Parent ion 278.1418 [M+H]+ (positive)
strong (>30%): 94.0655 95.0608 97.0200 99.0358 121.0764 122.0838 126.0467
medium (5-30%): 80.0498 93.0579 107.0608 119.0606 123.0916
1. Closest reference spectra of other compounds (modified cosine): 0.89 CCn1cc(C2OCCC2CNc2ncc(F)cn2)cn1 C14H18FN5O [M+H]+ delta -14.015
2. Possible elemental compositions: C12H23NO4S (-0.9 ppm), C13H16FN5O (+2.3 ppm), C8H16F5N5 (+7.0 ppm), C12H20FNO5 (+7.1 ppm); 15 CHNOPSFCl formulas within 10 ppm
3. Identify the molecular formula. C13H16FN5O
4. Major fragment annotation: 126.0467 C5H5FN3+; 123.0916 C7H11N2+; 121.0764 C7H9N2+; 107.0608 C6H7N2+; 99.0358 C4H4FN2+; 97.0200 C4H2FN2+; 95.0608 C5H7N2+; 80.0498 C5H6N+
5. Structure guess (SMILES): Cn1cc(C2OCCC2CNc2ncc(F)cn2)cn1
6. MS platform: Bruker timsTOF Pro 2
7. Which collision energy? 60 eV
8. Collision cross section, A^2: 160.1
